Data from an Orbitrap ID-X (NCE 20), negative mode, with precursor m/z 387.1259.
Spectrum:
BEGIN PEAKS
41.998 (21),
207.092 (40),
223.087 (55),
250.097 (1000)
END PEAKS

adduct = [M-H]-
neutral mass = 388.1336
candidate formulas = C22H17FN4O2 (-1.0 ppm), C11H26Cl2N8OS (+1.1 ppm), C13H19F2N8O2P (-1.3 ppm), C16H22ClF5N2O (-2.3 ppm), C17H25F5S2 (+3.6 ppm); 62 CHNOPSFCl formulas within 5 ppm
formula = C22H17FN4O2
fragments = 250.097 C15H12N3O-; 223.087 C14H11N2O-; 207.092 C14H11N2-
groups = lactam; urea; benzene ring; aryl fluoride
smiles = c1ccccc1C1=NC(NC(=O)Nc2ccccc2F)C(=O)Nc2ccccc21
